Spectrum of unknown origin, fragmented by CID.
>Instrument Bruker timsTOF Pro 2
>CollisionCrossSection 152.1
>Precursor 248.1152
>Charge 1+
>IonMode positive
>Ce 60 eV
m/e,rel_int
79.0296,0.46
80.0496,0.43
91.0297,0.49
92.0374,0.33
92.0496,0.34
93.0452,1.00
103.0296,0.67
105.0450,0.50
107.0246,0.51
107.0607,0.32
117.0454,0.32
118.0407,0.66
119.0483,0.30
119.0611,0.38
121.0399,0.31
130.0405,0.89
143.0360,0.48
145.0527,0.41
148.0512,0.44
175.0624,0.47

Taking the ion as [M+H]+, the neutral mass is 248.1152 - 1.0073 = 247.1079 Da.
Neutral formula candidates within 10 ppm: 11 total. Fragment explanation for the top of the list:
C8H14FN5O3 -0.6 ppm, 34%
C9H18N3O3P -2.6 ppm, 44%
C11H13N5O2 +4.0 ppm, 100%
C6H14ClN9 +7.5 ppm, 52%
C6H13F4N5O +9.3 ppm, 31%
Fragments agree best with C11H13N5O2, which has 8 rings plus double bonds and a +4.0 ppm error.
Formulas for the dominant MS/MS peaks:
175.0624 C8H7N4O+, loss of C3H7NO
148.0512 C7H6N3O+, loss of C4H8N2O
143.0360 C7H3N4+, loss of C4H11NO2
118.0407 C6H4N3+, loss of C5H10N2O2
93.0452 C5H5N2+, loss of C6H9N3O2
80.0496 C5H6N+, loss of C6H8N4O2
79.0296 C4H3N2+, loss of C7H11N3O2
With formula C11H13N5O2, the structure that explains the spectrum is Cc1noc2ncnc(N(CC(N)=O)C3CC3)c12.
